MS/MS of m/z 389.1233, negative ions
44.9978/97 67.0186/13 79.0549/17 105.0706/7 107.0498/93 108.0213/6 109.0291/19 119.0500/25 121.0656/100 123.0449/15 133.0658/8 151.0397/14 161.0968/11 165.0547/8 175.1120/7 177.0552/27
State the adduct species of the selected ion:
[M+HCOO]-
exact_mass_neutral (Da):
344.1260
Anyone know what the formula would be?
C19H20O6
What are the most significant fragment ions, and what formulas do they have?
121.0656 C8H9O-; 107.0498 C7H7O-; 44.9978 CHO2-
What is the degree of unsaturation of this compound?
10
What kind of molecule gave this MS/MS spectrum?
Organoheterocyclic compounds > Lactones > Gamma butyrolactones
Which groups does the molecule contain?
lactone, alcohol, furan
2D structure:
CC1CC2(O)OC(=O)C3=C2C(CCC3)C12CC(c1ccoc1)OC2=O
MS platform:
Orbitrap ID-X
CE:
NCE 60
